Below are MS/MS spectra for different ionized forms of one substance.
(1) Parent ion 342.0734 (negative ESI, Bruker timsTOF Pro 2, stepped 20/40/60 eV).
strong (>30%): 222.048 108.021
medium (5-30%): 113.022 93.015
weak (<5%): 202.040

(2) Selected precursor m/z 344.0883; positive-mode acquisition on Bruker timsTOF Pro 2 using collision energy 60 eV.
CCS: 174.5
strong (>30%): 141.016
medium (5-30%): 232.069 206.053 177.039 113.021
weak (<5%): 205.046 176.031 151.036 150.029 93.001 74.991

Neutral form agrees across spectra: 343.0807 from 342.0734 as [M-H]-, 343.0810 from 344.0883 as [M+H]+.
Anyone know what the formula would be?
C14H15F2N3O3S
Fragment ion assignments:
from the [M-H]- precursor, 222.048 C10H6F2N3O-; 113.022 C6H3F2-; 108.021 C4H2N3O-; 93.015 C6H2F-
Which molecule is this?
N-{1-[2-(ethanesulfonyl)ethyl]-1H-pyrazol-3-yl}-2,5-difluorobenzamide
Annotation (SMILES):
CCS(=O)(=O)CCn1ccc(NC(=O)c2cc(F)ccc2F)n1
